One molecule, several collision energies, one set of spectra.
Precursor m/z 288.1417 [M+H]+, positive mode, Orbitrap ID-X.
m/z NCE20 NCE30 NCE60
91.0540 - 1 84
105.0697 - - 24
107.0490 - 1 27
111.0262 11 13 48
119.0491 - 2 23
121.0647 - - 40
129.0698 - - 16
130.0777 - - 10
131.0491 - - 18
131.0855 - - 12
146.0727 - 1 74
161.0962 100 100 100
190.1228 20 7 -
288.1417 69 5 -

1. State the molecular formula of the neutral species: C17H21NOS
2. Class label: Benzenoids / Tetralins
3. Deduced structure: c1ccc(CCNC2CCc3c(cccc3OC)C2)s1
